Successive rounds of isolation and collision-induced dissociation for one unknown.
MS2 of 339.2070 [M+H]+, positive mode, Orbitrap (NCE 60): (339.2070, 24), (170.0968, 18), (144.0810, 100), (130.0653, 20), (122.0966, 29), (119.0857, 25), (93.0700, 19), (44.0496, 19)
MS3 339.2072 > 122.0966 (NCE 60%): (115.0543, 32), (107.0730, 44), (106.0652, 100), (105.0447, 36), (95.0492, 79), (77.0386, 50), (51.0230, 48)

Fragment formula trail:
C21H27N2O2+ -(C13H15NO2)-> C8H12N+
1. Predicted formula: C21H26N2O2
2. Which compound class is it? Alkaloids and derivatives / Ibogan-type alkaloids
3. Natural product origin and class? Alkaloids / Tryptophan alkaloids / Iboga type
4. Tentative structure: CCC1CC2CN3CCc4c([nH]c5ccccc45)C(C(=O)OC)(C2)C13
5. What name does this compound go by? Coronaridine
